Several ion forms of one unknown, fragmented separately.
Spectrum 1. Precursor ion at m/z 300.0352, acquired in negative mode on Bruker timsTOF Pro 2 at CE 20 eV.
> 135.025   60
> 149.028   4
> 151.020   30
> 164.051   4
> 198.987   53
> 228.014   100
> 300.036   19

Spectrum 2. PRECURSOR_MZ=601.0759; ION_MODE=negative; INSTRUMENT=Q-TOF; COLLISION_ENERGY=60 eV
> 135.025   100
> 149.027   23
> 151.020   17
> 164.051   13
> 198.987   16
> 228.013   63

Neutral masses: 301.0425 from 300.0352 as [M-H]-, 301.0416 from 601.0759 as [2M-H]-.
{"formula": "C12H12FNO5S", "fragments": "from the [M-H]- precursor, 228.014 C9H7FNO3S-, 198.987 C8H4FO3S-, 135.025 C8H4FO-", "smiles": "CC(C(=O)O)N(C)S(=O)(=O)c1cc2cc(F)ccc2o1"}
